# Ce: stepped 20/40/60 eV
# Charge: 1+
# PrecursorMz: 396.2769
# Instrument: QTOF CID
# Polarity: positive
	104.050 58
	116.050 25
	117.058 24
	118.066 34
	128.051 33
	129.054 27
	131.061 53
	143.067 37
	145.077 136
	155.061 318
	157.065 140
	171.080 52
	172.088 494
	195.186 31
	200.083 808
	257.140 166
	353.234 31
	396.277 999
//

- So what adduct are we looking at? [M+H]+
- Monoisotopic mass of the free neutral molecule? 395.2685
- Any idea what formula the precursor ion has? C23H34N5O+
- Determine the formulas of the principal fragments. 257.140 C14H17N4O+; 200.083 C11H10N3O+; 172.088 C10H10N3+; 157.065 C11H9O+; 155.061 C10H7N2+
- Identify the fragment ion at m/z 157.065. C11H9O+
- Proposed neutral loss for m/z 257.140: C9H17N
- Give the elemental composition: C23H33N5O
- RDB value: 10
- Does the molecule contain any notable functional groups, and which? amide; tertiary amine; aniline nitrogen; benzene ring; pyrazole
- Tentative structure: C(=O)(c1cccc(Nc2cnn(C)c2)c1)N1CCCN(CC2CCCCC2)CC1
